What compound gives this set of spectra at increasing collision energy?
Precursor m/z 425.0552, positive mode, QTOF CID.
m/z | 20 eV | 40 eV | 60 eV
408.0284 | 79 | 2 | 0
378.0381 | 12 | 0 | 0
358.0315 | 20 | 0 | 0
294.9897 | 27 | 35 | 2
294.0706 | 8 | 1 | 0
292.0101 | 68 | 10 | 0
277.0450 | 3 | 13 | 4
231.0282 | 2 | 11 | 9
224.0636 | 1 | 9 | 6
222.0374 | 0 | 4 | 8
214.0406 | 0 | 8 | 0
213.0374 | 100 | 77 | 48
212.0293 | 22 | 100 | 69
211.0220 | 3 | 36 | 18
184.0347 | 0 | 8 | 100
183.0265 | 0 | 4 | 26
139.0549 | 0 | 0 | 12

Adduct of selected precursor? [M+H]+
Peak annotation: 408.0284 C17H12F2N3O3S2+; 358.0315 C16H12N3O3S2+; 292.0101 C13H10NO3S2+; 213.0374 C13H9OS+; 183.0265 C12H7S+
Which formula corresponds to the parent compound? C17H14F2N4O3S2
Which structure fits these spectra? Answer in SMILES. NS(=O)(=O)c1ccc(Sc2ccccc2C(=O)Nc2cnn(C(F)F)c2)cc1
Can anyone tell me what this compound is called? N-[1-(difluoromethyl)-1H-pyrazol-4-yl]-2-[(4-sulfamoylphenyl)sulfanyl]benzamide
